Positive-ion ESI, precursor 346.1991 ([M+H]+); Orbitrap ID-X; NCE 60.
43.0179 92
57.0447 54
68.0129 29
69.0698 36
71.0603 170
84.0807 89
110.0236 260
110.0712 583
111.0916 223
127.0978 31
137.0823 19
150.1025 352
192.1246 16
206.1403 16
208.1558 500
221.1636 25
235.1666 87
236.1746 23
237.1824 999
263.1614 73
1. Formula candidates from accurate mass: C18H26F3NO2 (+0.8 ppm), C10H29Cl2N9 (-1.4 ppm), C16H23N7O2 (+1.5 ppm), C12H28FN3O7 (+2.0 ppm), C15H27F4NO3 (-2.6 ppm); 13 CHNOPSFCl formulas within 5 ppm
2. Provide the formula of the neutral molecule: C16H23N7O2
3. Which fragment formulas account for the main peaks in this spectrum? 237.1824 C11H21N6+, 208.1558 C10H18N5+, 110.0236 C5H4NO2+, 84.0807 C5H10N+, 43.0179 C2H3O+
4. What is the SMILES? Cc1oncc1C(=O)NCc1nc(N(C)C)nc(N2CCCCC2)n1
